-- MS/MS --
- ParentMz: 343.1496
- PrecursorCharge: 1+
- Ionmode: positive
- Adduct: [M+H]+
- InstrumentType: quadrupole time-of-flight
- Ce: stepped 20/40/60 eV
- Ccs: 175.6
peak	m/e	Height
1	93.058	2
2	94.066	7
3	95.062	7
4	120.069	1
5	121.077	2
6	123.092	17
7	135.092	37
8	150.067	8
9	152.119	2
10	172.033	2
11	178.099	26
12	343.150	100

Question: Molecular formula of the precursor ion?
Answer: C14H18F3N6O+
Question: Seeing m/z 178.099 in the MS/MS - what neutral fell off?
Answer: C5H6F3N3
Question: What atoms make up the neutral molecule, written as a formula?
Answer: C14H17F3N6O
Question: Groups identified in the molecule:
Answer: urea; pyrazole; trifluoromethyl
Question: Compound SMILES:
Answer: Cn1cc(NC(=O)NCc2cc(C3CC3)nn2C)c(C(F)(F)F)n1
